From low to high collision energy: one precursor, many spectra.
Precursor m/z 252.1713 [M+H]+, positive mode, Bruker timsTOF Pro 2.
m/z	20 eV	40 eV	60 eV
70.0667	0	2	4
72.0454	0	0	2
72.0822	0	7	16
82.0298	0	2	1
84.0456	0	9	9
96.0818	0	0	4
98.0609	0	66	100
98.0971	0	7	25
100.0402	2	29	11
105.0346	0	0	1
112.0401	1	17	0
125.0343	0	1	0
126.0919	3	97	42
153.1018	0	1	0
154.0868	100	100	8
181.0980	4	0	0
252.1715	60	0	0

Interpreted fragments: 126.0919 C7H12NO+; 98.0971 C6H12N+; 98.0609 C5H8NO+; 72.0822 C4H10N+. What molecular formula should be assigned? C13H21N3O2. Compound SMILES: C1CCCN1C(=O)CCc1nc(C(C)(C)C)no1.
